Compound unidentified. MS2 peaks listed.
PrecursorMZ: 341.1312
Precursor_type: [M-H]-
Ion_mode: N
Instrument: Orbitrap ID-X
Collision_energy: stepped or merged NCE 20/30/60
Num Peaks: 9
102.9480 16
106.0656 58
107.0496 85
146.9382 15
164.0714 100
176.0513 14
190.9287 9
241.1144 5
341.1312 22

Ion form [M-H]-; neutral M computed as 341.1312 + 1.0073 = 342.1385.
32 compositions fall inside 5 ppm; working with C19H19FN2O3 (+1.5 ppm; RDBE 11).
Formulas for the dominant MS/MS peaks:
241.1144 C15H14FN2-, loss of C4H4O3
176.0513 C10H7FNO-, loss of C9H11NO2
164.0714 C9H10NO2-, loss of C10H8FNO
107.0496 C7H7O-, loss of C12H11FN2O2
106.0656 C7H8N-, loss of C12H10FNO3
Cleavage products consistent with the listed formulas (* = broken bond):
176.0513 *C1CC(=O)N(c2ccc(F)cc2)C1
164.0714 *NC(=O)COc1ccccc1C
107.0496 *Oc1ccccc1C
Formula C19H19FN2O3 - structure Cc1ccccc1OCC(=O)NC1CC(=O)N(c2ccc(F)cc2)C1.
